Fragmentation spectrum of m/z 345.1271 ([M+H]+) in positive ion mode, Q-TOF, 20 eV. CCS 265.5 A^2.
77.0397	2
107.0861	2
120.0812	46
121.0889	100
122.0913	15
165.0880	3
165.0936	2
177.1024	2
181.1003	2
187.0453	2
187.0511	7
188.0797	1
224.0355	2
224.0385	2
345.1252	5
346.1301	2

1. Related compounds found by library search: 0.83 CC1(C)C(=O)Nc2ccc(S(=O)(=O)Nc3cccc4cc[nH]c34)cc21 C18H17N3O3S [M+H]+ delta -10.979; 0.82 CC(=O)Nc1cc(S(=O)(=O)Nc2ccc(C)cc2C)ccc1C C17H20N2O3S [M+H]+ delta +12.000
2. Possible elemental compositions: C18H20N2O3S (+1.0 ppm), C10H19ClF6N4 (-1.2 ppm), C18H23ClF2S (+6.2 ppm); 80 CHNOPSFCl formulas within 10 ppm
3. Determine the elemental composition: C18H20N2O3S
4. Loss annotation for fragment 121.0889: C10H10NO3S
5. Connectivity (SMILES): Cc1ccc(NS(=O)(=O)c2ccc(NC(=O)C3CC3)cc2)c(C)c1
6. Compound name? N-{4-[(2,4-dimethylphenyl)sulfamoyl]phenyl}cyclopropanecarboxamide
